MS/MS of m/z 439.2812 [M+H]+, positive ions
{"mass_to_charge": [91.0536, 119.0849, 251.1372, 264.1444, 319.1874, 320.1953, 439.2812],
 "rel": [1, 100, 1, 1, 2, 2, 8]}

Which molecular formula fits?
C24H34N6O2
What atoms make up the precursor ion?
C24H35N6O2+
Major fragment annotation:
119.0849 C9H11+
Neutral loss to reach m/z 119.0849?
C15H24N6O2
Which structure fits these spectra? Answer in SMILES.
Cc1ccc(C)c(CN2CCN(c3nc4c(c(=O)[nH]c(=O)n4C)n3CCC(C)C)CC2)c1
Which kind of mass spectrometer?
Orbitrap ID-X
Which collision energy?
30% (normalized)
